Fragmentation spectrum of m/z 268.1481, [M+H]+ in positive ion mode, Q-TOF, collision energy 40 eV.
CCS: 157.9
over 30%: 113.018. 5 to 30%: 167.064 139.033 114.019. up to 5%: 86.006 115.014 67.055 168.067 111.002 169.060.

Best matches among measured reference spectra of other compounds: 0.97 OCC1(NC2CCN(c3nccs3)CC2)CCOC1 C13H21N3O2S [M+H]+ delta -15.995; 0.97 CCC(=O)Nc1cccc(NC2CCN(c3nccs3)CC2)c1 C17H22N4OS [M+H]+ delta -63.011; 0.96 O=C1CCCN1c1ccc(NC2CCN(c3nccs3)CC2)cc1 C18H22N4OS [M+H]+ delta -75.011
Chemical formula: C13H21N3OS
Can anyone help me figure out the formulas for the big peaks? 167.064 C8H11N2S+; 139.033 C6H7N2S+; 113.018 C4H5N2S+; 86.006 C3H4NS+; 67.055 C5H7+
Detected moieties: alcohol, secondary amine, piperidine, thiazole
Annotated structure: OCC1(CNC2CCN(c3nccs3)CC2)CC1
